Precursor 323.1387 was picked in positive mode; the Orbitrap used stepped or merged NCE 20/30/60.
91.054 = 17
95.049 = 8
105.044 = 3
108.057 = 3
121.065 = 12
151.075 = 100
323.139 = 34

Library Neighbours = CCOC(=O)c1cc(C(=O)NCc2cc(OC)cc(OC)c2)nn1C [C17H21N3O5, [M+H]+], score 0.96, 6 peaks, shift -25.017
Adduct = [M+H]+
Formula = C19H18N2O3
